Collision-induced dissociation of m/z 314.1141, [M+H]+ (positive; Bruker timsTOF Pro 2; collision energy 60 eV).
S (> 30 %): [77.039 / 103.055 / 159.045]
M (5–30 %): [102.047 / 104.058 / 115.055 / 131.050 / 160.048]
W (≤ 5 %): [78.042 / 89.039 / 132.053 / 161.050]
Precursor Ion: C16H16N3O4+
Formula: C16H15N3O4
Smiles: Cc1c(C(=O)N2CCOCC2c2ncon2)oc2ccccc12
